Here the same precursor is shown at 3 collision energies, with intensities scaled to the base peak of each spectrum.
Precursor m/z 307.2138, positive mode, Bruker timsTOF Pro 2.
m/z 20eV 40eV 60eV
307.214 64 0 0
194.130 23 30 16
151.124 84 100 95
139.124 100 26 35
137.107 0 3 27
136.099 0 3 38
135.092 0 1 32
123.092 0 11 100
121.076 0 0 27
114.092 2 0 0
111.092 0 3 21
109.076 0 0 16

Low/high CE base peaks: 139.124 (C8H15N2+) / 123.092 (C7H11N2+).
Adduct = [M+H]+
Fragments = 194.130 C10H16N3O+; 151.124 C9H15N2+; 139.124 C8H15N2+; 137.107 C8H13N2+; 136.099 C8H12N2+; 135.092 C8H11N2+; 123.092 C7H11N2+; 121.076 C7H9N2+
Formula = C16H26N4O2
Smiles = CCc1nn(C)c(CC)c1CNC(=O)NC1CC2CCC1O2
